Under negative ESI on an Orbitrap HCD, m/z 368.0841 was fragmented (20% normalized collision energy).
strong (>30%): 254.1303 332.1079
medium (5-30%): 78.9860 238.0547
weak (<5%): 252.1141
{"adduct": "[M+Cl]-", "formula": "C16H19N3O3S", "groups": "amide; aniline nitrogen; sulfonamide; benzene ring; pyridine", "smiles": "Cc1ccc(C)c(N(CC(=O)Nc2cccnc2)S(C)(=O)=O)c1", "name": "2-[2,5-dimethyl(methylsulfonyl)anilino]-N-(3-pyridinyl)acetamide"}
